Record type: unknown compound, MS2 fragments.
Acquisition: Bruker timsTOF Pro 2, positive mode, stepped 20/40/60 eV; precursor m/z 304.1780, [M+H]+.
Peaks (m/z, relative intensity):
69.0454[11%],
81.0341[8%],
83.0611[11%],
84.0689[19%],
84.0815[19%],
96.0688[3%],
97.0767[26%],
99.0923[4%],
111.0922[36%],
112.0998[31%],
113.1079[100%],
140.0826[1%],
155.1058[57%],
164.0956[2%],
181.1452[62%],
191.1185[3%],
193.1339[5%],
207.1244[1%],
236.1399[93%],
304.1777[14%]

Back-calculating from [M+H]+, 304.1780 - 1.0073 yields a neutral mass of 303.1707 Da.
Considering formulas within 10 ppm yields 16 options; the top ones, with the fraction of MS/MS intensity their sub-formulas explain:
C12H22FN5O3 +0.2 ppm, 66%
C13H26N3O3P -1.5 ppm, 55%
C15H21N5O2 +4.0 ppm, 86%
C12H25N5O2S -7.2 ppm, 66%
C15H21N5O2 (+4.0 ppm, RDBE 8) gives the best fit to the product ions.
Breaking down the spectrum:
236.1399 C12H18N3O2+, loss of C3H4N2
181.1452 C9H17N4+, loss of C6H5NO2
113.1079 C6H13N2+, loss of C9H9N3O2
112.0998 C6H12N2+, loss of C9H10N3O2
111.0922 C6H11N2+, loss of C9H11N3O2
97.0767 C5H9N2+, loss of C10H13N3O2
84.0689 C4H8N2+, loss of C11H14N3O2
With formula C15H21N5O2, the structure that explains the spectrum is CCN1CCN(C(=O)NCc2ccoc2)CC1c1ncc[nH]1.
